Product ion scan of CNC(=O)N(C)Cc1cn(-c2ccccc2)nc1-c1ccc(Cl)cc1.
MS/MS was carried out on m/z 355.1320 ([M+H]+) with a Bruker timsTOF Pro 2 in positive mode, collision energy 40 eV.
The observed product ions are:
> 30 %: 267.0690	255.0688	232.1001	130.0660 | 5–30 %: 298.1110	231.0920	164.0268	117.0580	104.0503
